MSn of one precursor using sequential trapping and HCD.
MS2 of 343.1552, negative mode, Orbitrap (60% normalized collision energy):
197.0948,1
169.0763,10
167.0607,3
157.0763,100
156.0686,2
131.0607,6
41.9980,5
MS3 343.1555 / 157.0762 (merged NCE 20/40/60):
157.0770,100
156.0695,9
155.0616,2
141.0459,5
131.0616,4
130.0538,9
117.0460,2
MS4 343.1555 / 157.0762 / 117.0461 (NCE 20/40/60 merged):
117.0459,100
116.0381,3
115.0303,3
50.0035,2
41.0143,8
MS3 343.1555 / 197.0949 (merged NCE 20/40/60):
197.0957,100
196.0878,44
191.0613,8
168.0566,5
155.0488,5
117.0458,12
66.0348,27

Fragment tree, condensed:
C21H19N4O-, minus C11H10N2O gives C10H9N2-, minus C3H4 gives C7H5N2-
C21H19N4O-, minus C9H8NO gives C12H11N3-
1. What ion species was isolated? [M-H]-
2. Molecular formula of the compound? C21H20N4O
3. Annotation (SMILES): C1CCC(c2nc3ccccc3[nH]2)N1C(=O)c1cn(C)c2ccccc12
